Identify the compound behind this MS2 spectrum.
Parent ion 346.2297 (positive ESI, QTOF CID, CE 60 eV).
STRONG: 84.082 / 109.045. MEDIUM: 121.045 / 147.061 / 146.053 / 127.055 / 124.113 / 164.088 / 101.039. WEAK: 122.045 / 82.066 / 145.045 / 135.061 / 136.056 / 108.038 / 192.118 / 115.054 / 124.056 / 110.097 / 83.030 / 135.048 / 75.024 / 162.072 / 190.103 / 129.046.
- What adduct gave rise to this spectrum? [M+H]+
- What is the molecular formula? C20H28FN3O
- Structure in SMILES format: c1cc(F)ccc1C(C(=O)NC1CC1)N1CCC(CN2CCCC2)C1
- Name: N-cyclopropyl-2-(4-fluorophenyl)-2-{3-[(pyrrolidin-1-yl)methyl]pyrrolidin-1-yl}acetamide
